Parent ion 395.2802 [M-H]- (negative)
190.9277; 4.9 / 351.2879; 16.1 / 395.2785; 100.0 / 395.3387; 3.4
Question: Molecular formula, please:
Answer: C23H40O5
Question: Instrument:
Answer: Orbitrap ID-X
Question: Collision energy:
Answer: 20% (normalized)
